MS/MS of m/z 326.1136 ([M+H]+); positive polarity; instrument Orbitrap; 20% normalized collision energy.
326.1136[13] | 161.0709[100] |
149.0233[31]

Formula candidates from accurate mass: C17H15N3O4 (+0.2 ppm), C9H17ClFN7O3 (-0.7 ppm), C11H20ClF4NO3 (-1.4 ppm), C10H15N9O2S (-1.9 ppm), C13H19F3NO3P (+2.6 ppm); 31 CHNOPSFCl formulas within 5 ppm
What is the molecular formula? C17H15N3O4
Give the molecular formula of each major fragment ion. 161.0709 C9H9N2O+; 149.0233 C8H5O3+
Enter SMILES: Cn1nc(CNC(=O)c2ccc3c(c2)OCO3)cc1-c1ccco1
